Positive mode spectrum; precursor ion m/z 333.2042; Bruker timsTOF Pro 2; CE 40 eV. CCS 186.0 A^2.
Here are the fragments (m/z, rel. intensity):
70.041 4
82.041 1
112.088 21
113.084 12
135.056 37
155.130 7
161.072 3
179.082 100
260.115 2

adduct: [M+H]+
formula: C16H24N6O2
smiles: CC1Cc2c(C(=O)N(C)Cc3nncn3C(C)C)n[nH]c2C(C)O1
